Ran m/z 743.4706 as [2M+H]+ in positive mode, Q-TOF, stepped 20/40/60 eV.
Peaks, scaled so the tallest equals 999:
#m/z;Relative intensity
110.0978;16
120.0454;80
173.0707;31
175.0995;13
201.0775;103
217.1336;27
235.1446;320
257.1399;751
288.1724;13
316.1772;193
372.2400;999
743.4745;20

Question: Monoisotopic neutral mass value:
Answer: 371.2321
Question: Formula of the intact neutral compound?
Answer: C20H29N5O2
Question: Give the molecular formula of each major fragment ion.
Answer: 372.2400 C20H30N5O2+, 316.1772 C16H22N5O2+, 257.1399 C14H17N4O+, 235.1446 C13H19N2O2+, 201.0775 C10H9N4O+, 173.0707 C10H9N2O+, 120.0454 C7H6NO+
Question: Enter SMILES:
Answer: c1(C(=O)N2CCC(CO)CC2)ccc(NCc2cn(C(C)(C)C)nn2)cc1
